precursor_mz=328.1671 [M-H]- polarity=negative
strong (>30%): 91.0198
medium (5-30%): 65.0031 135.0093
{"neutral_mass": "329.1739", "candidate_formulas": "C18H23N3O3 (+1.3 ppm), C10H28ClN7OS (-6.3 ppm), C16H22F3N3O (+8.7 ppm); 35 CHNOPSFCl formulas within 10 ppm", "formula": "C18H23N3O3", "smiles": "Cc1cc(C)n(CC2CCN(C(=O)c3c(O)cccc3O)CC2)n1", "instrument": "Bruker timsTOF Pro 2", "collision_energy": "60 eV", "ccs": "185.7"}
